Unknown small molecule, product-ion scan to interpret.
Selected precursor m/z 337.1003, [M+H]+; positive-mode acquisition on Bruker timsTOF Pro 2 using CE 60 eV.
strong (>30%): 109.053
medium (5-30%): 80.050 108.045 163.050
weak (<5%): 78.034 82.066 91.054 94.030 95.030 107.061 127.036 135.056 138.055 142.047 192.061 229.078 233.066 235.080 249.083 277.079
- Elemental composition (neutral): C16H14F2N2O4
- Please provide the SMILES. COC(=O)C(NC(=O)c1ccn(C)c(=O)c1)c1cc(F)ccc1F
